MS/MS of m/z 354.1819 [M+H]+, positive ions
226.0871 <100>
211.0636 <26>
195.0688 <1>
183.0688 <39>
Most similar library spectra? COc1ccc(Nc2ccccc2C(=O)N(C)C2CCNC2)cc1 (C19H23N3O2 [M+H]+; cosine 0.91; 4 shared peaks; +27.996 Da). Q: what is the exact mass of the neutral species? 353.1739. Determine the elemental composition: C20H23N3O3. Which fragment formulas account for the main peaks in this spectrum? 226.0871 C14H12NO2+; 211.0636 C13H9NO2+; 183.0688 C12H9NO+. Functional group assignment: amide; lactam; methoxy; aniline nitrogen; benzene ring. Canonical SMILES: COc1ccc(Nc2ccccc2C(=O)N2CCNC(=O)CC2C)cc1. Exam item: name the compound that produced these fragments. 1-{2-[(4-methoxyphenyl)amino]benzoyl}-7-methyl-1,4-diazepan-5-one. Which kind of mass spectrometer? Bruker timsTOF Pro 2. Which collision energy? 40 eV. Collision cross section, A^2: 181.9.
